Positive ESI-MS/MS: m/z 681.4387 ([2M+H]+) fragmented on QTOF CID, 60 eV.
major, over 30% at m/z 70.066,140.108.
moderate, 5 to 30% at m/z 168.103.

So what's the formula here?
C21H28N2O2
How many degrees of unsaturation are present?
9
Give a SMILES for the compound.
CCCC(=O)N1CCCC1C(=O)N1CC2(CCCC2)c2ccccc21
